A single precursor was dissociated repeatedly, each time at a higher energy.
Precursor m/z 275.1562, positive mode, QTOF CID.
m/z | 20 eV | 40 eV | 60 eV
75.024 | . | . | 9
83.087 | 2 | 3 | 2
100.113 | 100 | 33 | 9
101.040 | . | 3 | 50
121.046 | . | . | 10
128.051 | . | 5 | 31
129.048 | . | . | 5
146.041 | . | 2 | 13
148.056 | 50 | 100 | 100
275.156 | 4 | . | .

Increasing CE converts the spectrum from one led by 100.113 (C6H14N+) to one led by 148.056 (C9H7FN+).
- Which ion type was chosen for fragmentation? [M+H]+
- Peak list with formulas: 148.056 C9H7FN+; 146.041 C9H5FN+; 100.113 C6H14N+
- Formula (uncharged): C16H19FN2O
- Inferred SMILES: O=C(Cc1c[nH]c2cc(F)ccc12)NC1(C(C)C)CC1
